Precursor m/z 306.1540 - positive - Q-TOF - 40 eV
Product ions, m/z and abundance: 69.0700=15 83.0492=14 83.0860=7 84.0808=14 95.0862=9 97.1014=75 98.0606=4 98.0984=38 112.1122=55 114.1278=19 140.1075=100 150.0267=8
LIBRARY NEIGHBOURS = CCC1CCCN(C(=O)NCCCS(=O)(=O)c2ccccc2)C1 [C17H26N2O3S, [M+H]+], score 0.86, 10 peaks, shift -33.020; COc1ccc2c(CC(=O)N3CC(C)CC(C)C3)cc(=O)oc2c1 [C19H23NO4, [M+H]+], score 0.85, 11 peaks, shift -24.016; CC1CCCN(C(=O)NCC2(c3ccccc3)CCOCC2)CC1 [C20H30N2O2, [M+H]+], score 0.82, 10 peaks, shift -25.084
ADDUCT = [M+H]+
NEUTRAL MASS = 305.1463
CANDIDATE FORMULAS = C12H18F3N5O (+1.2 ppm), C10H23F3N3O2P (-4.2 ppm), C7H21F2N7O2S (+7.1 ppm); 20 CHNOPSFCl formulas within 10 ppm
FORMULA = C12H18F3N5O
FRAGMENTS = 140.1075 C8H14NO+, 114.1278 C7H16N+, 112.1122 C7H14N+, 97.1014 C7H13+, 95.0862 C7H11+, 84.0808 C5H10N+, 83.0492 C5H7O+, 69.0700 C5H9+
GROUPS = urea, piperidine, trifluoromethyl
NAME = 3,5-dimethyl-N-{[3-(trifluoromethyl)-1H-1,2,4-triazol-5-yl]methyl}piperidine-1-carboxamide
SMILES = CC1CC(C)CN(C(=O)NCc2nc(C(F)(F)F)n[nH]2)C1
